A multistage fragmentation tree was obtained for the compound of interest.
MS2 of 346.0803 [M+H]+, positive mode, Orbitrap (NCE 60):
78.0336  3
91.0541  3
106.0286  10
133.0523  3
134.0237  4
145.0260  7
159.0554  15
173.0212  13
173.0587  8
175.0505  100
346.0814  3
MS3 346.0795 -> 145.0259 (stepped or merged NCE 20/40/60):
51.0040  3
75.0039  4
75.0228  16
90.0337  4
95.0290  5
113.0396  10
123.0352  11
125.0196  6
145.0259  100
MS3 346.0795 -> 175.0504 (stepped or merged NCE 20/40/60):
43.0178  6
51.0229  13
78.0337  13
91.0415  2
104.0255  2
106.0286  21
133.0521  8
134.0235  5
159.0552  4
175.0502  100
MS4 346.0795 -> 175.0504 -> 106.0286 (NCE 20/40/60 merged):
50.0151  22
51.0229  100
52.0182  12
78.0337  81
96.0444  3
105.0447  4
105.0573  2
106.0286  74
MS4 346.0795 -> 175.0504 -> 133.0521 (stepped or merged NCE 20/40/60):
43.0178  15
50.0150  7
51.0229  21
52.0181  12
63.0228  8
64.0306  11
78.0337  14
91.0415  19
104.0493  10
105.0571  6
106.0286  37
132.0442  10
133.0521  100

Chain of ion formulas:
C17H11F3N3O2+ -(C10H7N3O2)-> C7H4F3+
Suggest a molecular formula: C17H10F3N3O2
Structural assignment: Cc1nc2cc(-c3noc(-c4ccccc4C(F)(F)F)n3)ccc2o1
